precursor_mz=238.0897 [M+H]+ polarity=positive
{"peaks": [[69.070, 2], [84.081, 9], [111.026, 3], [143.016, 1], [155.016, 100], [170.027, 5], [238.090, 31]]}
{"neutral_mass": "237.0823", "candidate_formulas": "C12H15NO2S (+0.3 ppm), C7H16ClN5S (+3.9 ppm), C9H16FNO3S (-4.5 ppm), C9H13F2NO4 (+4.9 ppm); 5 CHNOPSFCl formulas within 5 ppm", "formula": "C12H15NO2S", "fragments": "170.027 C7H8NO2S+, 155.016 C7H7O2S+, 84.081 C5H10N+", "smiles": "O=C(O)c1cc2c(s1)CN(C1CCCC1)C2", "instrument": "Orbitrap ID-X", "collision_energy": "NCE 20"}
